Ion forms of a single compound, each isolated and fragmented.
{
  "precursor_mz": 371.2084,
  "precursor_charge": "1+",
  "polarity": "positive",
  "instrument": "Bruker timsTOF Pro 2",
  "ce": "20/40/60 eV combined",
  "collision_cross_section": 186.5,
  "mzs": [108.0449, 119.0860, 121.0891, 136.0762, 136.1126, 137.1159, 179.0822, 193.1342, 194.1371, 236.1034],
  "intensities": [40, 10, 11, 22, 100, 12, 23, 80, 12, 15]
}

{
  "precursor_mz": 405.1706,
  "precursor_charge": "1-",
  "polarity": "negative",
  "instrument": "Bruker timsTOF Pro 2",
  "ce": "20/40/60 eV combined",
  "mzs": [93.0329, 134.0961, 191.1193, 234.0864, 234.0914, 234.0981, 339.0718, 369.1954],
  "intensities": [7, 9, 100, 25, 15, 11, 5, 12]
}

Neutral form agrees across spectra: 370.2011 from 371.2084 as [M+H]+; 370.2012 from 405.1706 as [M+Cl]-.
MolecularFormula:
C20H26N4O3
Key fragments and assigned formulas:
from the [M+H]+ precursor, 193.1342 C11H17N2O+; 179.0822 C9H11N2O2+; 136.1126 C9H14N+; 136.0762 C8H10NO+; 108.0449 C6H6NO+
Suggested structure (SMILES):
CCOc1ncccc1CNC(=O)NCC(=O)Nc1c(C)cc(C)cc1C
